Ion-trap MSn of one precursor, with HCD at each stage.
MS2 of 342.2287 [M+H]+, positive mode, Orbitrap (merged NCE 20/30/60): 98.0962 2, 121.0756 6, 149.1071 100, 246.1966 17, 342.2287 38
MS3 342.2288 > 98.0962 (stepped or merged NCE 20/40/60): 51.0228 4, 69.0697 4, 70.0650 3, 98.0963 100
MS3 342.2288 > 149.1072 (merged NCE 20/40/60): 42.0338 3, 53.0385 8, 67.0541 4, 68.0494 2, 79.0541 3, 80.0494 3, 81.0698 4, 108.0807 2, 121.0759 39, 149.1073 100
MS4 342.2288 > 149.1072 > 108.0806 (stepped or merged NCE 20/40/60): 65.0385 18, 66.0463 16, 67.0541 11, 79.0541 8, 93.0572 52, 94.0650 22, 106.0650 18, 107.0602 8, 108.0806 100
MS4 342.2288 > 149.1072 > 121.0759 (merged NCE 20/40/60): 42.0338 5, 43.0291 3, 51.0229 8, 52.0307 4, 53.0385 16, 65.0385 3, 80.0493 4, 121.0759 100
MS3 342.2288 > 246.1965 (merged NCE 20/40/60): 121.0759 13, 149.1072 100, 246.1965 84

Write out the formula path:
C19H28N5O+ -(C13H16N4O)-> C6H12N+
C19H28N5O+ -(C10H15N3O)-> C9H13N2+ -(C2H3N)-> C7H10N+
C19H28N5O+ -(C10H15N3O)-> C9H13N2+ -(C2H4)-> C7H9N2+
C19H28N5O+ -(C4H4N2O)-> C15H24N3+
FORMULA: C19H27N5O
SMILES: Cn1nc2c(c1CN1CCC(COc3cnccn3)CC1)CCCC2
